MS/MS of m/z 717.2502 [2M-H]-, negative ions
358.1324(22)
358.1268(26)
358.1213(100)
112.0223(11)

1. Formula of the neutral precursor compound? C18H21N3O3S
2. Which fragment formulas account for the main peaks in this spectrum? 112.0223 C5H6NS-
3. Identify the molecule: 2-ethyl-N-[4-methyl-3-(morpholine-4-carbonyl)phenyl]-1,3-thiazole-5-carboxamide
4. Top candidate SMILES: CCc1ncc(C(=O)Nc2ccc(C)c(C(=O)N3CCOCC3)c2)s1
5. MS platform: Bruker timsTOF Pro 2
6. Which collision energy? 20 eV
7. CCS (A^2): 259.6
